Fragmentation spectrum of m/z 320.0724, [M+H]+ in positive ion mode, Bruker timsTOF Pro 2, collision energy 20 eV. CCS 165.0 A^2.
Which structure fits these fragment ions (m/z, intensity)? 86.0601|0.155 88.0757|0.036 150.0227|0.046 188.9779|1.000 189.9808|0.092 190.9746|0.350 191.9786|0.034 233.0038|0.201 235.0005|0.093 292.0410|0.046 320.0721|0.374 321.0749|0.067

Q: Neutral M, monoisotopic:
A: 319.0645
Q: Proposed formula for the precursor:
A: C13H19ClNO4S+
Q: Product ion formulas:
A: 292.0410 C11H15ClNO4S+, 233.0038 C9H10ClO3S+, 188.9779 C7H6ClO2S+, 150.0227 C4H8NO3S+, 86.0601 C4H8NO+
Q: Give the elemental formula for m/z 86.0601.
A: C4H8NO+
Q: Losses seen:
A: C2H4 (ethylene) to 292.0410, C4H9NO (morpholine) to 233.0038
Q: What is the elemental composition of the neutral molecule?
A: C13H18ClNO4S
Q: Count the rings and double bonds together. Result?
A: 5
Q: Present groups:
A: sulfonamide, benzene ring, morpholine, aryl chloride
Q: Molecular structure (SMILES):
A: C1COCCN1S(=O)(=O)c1cc(Cl)c(C)cc1OCC
